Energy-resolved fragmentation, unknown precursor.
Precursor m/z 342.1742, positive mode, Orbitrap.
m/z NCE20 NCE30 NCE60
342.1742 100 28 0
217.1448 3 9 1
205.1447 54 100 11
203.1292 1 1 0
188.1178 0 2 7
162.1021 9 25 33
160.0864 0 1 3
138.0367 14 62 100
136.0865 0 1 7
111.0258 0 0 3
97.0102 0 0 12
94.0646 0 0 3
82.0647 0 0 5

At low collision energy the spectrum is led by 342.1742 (C18H24N5S+); at high energy, 138.0367 (C7H8NS+) takes over.
1. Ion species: [M+H]+
2. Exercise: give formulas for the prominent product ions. 205.1447 C11H17N4+, 162.1021 C9H12N3+, 138.0367 C7H8NS+
3. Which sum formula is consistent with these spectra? C18H23N5S
4. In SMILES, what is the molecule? c12nc(CN3CCN(c4ccc(C5CC5)nn4)CC3)sc1CCC2
